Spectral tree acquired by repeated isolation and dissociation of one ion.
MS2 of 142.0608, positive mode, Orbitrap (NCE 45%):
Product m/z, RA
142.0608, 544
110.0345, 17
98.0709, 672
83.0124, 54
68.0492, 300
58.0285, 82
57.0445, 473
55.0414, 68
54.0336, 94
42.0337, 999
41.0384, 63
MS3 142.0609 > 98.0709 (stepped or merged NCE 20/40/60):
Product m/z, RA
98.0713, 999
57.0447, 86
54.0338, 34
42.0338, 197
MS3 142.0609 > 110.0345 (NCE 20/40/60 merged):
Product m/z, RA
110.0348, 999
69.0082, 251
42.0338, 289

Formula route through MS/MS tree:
C5H8N3O2+ -(CO2)-> C4H8N3+
C5H8N3O2+ -(CH4O)-> C4H4N3O+
Which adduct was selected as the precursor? [M+H]+
Based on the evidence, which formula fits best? C5H7N3O2
Connectivity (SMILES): Cc1nnn(C)c1C(=O)O
